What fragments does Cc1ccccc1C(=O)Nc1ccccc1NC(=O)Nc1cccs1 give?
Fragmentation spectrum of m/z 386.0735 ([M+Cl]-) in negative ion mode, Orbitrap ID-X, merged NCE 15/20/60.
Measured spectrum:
(91.054; 21)
(133.040; 911)
(207.091; 422)
(225.102; 1000)
(233.070; 37)
(251.081; 754)
(350.095; 423)
